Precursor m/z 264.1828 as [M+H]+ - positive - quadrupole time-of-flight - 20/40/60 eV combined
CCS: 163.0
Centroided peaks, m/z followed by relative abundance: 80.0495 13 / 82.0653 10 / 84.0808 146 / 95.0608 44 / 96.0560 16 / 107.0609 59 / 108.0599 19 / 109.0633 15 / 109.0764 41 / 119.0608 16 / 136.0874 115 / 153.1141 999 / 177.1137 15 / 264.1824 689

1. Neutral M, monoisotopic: 263.1746
2. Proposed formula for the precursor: C13H22N5O+
3. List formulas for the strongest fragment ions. 153.1141 C7H13N4+, 136.0874 C7H10N3+, 84.0808 C5H10N+
4. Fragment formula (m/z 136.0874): C7H10N3+
5. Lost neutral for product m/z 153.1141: C6H9NO
6. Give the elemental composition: C13H21N5O
7. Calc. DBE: 6
8. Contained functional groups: lactam, aniline nitrogen, pyrimidine
9. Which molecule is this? 3-{[4-(dimethylamino)-6-methylpyrimidin-2-yl]amino}azepan-2-one
10. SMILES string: Cc1cc(N(C)C)nc(NC2CCCCNC2=O)n1
